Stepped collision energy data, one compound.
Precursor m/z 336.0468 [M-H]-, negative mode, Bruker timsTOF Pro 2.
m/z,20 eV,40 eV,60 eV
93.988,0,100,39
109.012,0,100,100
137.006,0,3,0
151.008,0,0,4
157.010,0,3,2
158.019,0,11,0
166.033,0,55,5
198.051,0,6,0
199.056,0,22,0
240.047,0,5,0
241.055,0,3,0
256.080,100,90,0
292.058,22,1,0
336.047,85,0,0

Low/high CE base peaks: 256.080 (C15H14NOS-) / 109.012 (C6H5S-).
Q: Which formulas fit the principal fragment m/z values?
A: 292.058 C15H15ClNOS-, 256.080 C15H14NOS-, 166.033 C8H8NOS-, 109.012 C6H5S-, 93.988 C5H2S-
Q: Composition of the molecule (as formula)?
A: C16H16ClNO3S
Q: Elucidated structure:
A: CN(Cc1ccc(C(=O)O)cc1)C(=O)CCc1ccc(Cl)s1
